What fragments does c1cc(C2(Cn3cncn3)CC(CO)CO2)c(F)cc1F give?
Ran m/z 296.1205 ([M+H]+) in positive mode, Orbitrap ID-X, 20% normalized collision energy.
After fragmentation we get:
ion 55.0541: 3, ion 70.0398: 52, ion 127.0353: 30, ion 179.0667: 3, ion 181.0823: 4, ion 209.0773: 6, ion 227.0879: 71, ion 296.1206: 100
